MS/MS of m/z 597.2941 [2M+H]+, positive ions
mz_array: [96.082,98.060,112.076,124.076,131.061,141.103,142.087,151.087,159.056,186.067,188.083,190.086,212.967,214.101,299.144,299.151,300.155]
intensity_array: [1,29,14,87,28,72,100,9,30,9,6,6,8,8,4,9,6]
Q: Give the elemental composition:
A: C16H18N4O2
Q: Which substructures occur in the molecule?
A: amide; lactam; benzene ring; pyrazole
Q: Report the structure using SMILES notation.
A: c12ccc(CC(=O)N3CC(N4CCCC4=O)C3)cc1[nH]nc2
Q: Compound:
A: 1-{1-[2-(1H-indazol-6-yl)acetyl]azetidin-3-yl}pyrrolidin-2-one
Q: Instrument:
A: Bruker timsTOF Pro 2
Q: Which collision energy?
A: 60 eV
Q: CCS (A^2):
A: 234.4
